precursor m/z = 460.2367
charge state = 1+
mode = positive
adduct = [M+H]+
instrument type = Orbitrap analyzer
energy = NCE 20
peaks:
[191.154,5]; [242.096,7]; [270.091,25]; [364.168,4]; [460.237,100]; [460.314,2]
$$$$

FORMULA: C23H33N5O3S
SMILES: CCn1cnc(S(=O)(=O)N2CCC(C(=O)N3CCN(c4cc(C)ccc4C)CC3)CC2)c1
NAME: 1-(2,5-DIMETHYLPHENYL)-4-{1-[(1-ETHYL-1H-IMIDAZOL-4-YL)SULFONYL]PIPERIDINE-4-CARBONYL}PIPERAZINE
